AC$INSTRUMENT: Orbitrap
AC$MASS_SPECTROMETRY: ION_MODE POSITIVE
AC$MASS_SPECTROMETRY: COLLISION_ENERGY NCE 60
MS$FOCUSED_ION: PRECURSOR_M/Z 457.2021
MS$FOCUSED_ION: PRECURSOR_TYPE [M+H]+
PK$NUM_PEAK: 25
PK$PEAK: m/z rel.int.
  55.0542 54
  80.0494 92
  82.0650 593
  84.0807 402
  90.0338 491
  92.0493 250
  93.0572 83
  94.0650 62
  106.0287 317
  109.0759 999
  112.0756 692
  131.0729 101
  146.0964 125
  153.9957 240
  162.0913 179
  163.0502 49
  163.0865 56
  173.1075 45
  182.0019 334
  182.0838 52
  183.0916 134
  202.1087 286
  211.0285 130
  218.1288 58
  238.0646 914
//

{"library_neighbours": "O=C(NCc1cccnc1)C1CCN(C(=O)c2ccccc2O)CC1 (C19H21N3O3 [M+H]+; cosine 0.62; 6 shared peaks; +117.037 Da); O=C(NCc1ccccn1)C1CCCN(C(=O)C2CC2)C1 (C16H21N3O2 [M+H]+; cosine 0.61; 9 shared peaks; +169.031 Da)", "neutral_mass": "456.1944", "formula": "C22H28N6O3S", "smiles": "CCC(C)n1nnc2cc(S(=O)(=O)N3CCC(C(=O)NCc4cccnc4)CC3)ccc21", "name": "1-{[1-(BUTAN-2-YL)-1H-1,2,3-BENZOTRIAZOL-5-YL]SULFONYL}-N-[(PYRIDIN-3-YL)METHYL]PIPERIDINE-4-CARBOXAMIDE"}
